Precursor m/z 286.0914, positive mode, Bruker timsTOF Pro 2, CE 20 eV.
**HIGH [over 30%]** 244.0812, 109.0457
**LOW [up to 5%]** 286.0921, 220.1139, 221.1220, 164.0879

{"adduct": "[M+H]+", "formula": "C13H16FNO3S", "smiles": "C1C(N(Cc2ccccc2F)C(C)=O)CCS1(=O)=O"}
